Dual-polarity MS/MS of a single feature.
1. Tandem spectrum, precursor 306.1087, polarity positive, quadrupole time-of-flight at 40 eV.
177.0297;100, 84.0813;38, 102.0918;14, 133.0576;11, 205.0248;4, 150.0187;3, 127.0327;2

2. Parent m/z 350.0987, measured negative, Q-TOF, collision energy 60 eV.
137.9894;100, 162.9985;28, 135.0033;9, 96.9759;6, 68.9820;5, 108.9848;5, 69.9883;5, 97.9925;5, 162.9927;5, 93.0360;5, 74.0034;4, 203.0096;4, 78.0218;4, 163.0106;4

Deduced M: 305.1014 from 306.1087 as [M+H]+, 305.1005 from 350.0987 as [M+HCOO]-.
Q: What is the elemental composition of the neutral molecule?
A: C12H17F2N3O2S
Q: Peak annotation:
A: from the [M+HCOO]- precursor, 203.0096 C7H5F2N2OS-, 137.9894 C5H2N2OS-, 108.9848 C4HN2S-
Q: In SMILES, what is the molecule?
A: FC(F)CNc1nc(CC(=O)N2CCCC(O)C2)cs1
